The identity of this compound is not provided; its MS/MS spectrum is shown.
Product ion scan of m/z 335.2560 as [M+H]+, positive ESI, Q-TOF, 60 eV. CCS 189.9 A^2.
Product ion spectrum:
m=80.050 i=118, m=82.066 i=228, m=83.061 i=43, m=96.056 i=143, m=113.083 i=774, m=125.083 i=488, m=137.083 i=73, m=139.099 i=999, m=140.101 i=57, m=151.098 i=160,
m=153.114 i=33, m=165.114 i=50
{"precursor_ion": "C17H31N6O+", "formula": "C17H30N6O", "rdbe": "6", "groups": "amide; tertiary amine; aniline nitrogen; piperazine", "smiles": "Cc1nnc(N2CCN(CC(=O)NCC3CCCCC3)CC2)n1C"}
